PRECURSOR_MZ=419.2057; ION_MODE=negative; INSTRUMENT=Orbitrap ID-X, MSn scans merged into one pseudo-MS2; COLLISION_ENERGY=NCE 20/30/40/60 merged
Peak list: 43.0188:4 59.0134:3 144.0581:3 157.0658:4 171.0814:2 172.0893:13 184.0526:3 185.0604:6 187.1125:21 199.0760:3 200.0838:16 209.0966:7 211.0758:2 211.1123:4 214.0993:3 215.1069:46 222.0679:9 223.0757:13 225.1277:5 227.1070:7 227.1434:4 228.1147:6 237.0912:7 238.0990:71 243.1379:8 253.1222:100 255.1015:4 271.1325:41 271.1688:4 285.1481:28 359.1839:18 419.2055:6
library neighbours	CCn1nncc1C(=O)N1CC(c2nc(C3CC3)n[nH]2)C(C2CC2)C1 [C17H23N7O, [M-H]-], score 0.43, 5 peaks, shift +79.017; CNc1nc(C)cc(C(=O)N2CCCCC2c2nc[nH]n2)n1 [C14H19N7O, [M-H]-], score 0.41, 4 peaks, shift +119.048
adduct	[M-H]-
candidate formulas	C16H29FN6O6 (-0.7 ppm), C14H29ClN10O3 (+4.1 ppm), C23H32O7 (-4.3 ppm), C19H28F4N4O2 (-4.4 ppm); 51 CHNOPSFCl formulas within 5 ppm
formula	C23H32O7
neutral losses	C2H4O2 (acetic acid) to 359.1839
class	Lipids and lipid-like molecules > Prenol lipids > Diterpenoids
groups	ester, phenol, alcohol, methoxy, benzene ring
smiles	COC(=O)C1(C)CCC(O)C2(C)c3c(O)cc(C(C)C)cc3C(O)C(OC(C)=O)C12
name	Methyl 6-(acetyloxy)-1,7,11-trihydroxyabieta-8(14),9(11),12-trien-18-oate
